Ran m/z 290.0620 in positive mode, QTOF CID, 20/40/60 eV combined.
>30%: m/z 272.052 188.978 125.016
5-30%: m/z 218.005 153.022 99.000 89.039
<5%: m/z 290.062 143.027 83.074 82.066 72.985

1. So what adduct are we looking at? [M+H]+
2. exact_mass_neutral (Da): 289.0539
3. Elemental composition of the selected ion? C12H17ClNO3S+
4. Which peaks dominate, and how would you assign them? 272.052 C12H15ClNO2S+; 188.978 C7H6ClO2S+; 125.016 C7H6Cl+
5. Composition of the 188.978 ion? C7H6ClO2S+
6. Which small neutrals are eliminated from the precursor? H2O (water) to 272.052
7. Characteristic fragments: 125.016 = chlorobenzyl
8. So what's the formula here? C12H16ClNO3S
9. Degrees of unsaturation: 5
10. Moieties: alcohol, sulfonamide, benzene ring, piperidine, aryl chloride
11. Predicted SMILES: Cc1ccc(S(=O)(=O)N2CCCC(O)C2)cc1Cl
